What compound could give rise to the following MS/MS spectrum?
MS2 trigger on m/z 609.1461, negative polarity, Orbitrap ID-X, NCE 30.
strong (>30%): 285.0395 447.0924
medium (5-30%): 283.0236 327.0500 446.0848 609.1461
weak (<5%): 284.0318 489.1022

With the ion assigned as [M-H]-, the free molecule has mass 609.1461 + 1.0073 = 610.1534.
Tolerance 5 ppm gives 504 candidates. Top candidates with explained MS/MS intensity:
C27H30O16 0.0 ppm, 100%
C31H24F2N8S2 +0.1 ppm, 100%
C29H33ClFO9P -0.2 ppm, 100%
Fragment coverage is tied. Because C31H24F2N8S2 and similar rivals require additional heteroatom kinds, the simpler C27H30O16 is chosen (0.0 ppm; RDBE 13).
Proposed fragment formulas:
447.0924 C21H19O11-, loss of an anhydrohexose (C6H10O5)
446.0848 C21H18O11-, loss of C6H11O5
327.0500 C17H11O7-, loss of C10H18O9
285.0395 C15H9O6-, loss of C12H20O10
283.0236 C15H7O6-, loss of C12H22O10
Output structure c1cc(O)ccc1-c1oc2cc(OC3OC(CO)C(O)C(O)C3O)cc(O)c2c(=O)c1OC1OC(CO)C(O)C(O)C1O, formula C27H30O16.
Structural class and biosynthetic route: Shikimates and Phenylpropanoids / Flavonoids / Flavonols
